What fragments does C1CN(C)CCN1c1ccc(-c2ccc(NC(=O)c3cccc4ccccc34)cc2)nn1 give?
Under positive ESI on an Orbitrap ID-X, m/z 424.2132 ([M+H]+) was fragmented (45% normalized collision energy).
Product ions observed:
#1 84.081[15] [C5H10N+]
#2 97.076[40] [C5H9N2+]
#3 150.102[38] [C8H12N3+]
#4 155.049[47] [C11H7O+]
#5 163.086[25]
#6 367.154[100] [C23H19N4O+]
#7 393.171[22] [C25H21N4O+]
#8 424.212[72] [C26H26N5O+]
